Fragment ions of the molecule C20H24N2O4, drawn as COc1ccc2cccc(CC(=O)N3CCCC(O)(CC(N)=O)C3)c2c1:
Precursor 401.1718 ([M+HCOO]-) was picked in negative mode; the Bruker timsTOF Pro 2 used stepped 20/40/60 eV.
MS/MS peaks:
156.0577  132 | 171.0825  23 | 182.0370  101 | 183.0453  31 | 197.0611  233 | 281.1061  27 | 296.1301  999 | 355.1673  254.
Collision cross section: 192.4
